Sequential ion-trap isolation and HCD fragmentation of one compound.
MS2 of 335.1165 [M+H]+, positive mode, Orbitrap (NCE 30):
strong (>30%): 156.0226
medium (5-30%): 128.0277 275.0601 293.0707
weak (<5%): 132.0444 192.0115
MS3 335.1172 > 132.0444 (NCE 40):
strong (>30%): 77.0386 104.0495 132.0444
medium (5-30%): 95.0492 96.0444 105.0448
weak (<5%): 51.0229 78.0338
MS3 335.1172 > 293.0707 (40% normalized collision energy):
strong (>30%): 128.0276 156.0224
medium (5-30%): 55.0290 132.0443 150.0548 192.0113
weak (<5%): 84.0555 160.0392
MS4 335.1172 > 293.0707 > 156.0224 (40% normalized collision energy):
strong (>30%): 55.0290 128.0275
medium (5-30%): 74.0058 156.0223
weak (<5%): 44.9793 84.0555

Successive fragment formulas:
C15H19N4O3S+ -(C7H13N3O2S)-> C8H6NO+
C15H19N4O3S+ -(C3H6)-> C12H13N4O3S+ -(C7H7NO2)-> C5H6N3OS+
Question: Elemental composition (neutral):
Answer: C15H18N4O3S
Question: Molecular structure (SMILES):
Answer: CC(C)OC(=O)c1cccc(NC(=O)CSc2nncn2C)c1
